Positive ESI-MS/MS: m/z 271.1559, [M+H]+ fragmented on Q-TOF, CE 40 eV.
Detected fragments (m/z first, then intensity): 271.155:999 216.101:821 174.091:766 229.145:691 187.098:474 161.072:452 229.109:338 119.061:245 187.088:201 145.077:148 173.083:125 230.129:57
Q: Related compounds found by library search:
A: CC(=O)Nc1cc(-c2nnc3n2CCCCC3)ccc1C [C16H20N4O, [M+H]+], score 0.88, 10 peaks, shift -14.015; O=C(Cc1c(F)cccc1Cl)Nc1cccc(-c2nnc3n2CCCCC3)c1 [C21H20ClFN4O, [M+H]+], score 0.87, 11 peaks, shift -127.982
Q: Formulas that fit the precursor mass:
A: C15H18N4O (+2.1 ppm), C12H19FN4O2 (-2.1 ppm), C15H26S2 (+3.8 ppm), C7H22N6O3S (+4.5 ppm), C9H20F2N4O3 (-6.4 ppm); 15 CHNOPSFCl formulas within 10 ppm
Q: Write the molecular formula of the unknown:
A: C15H18N4O
Q: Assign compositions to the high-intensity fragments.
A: 229.145 C13H17N4+; 216.101 C11H12N4O+; 187.098 C10H11N4+
Q: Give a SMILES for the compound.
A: CC(=O)Nc1cccc(-c2nnc3n2CCCCC3)c1
